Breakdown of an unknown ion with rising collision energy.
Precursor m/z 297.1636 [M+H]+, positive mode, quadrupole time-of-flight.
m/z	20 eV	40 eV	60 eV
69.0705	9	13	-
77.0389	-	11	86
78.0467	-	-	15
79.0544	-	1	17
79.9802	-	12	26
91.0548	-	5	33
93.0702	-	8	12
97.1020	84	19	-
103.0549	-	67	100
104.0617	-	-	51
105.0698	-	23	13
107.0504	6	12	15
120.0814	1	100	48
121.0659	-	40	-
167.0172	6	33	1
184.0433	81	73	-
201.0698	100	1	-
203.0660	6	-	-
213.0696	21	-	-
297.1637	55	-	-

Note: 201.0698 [C8H13N2O2S+] is the top peak at low CE, replaced by 103.0549 [C8H7+] once the energy is high.
1. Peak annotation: 213.0696 C9H13N2O2S+; 201.0698 C8H13N2O2S+; 184.0433 C8H10NO2S+; 167.0172 C8H7O2S+; 120.0814 C8H10N+; 105.0698 C8H9+; 104.0617 C8H8+; 103.0549 C8H7+
2. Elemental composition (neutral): C15H24N2O2S
3. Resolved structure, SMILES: CC(C)C(NCCc1ccc(S(N)(=O)=O)cc1)C1CC1
